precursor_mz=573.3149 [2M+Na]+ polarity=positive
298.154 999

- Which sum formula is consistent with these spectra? C15H21N3O2
- What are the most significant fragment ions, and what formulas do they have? 298.154 C15H21N3NaO2+
- Instrument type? Bruker timsTOF Pro 2
- Energy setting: 60 eV
- CCS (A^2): 252.3
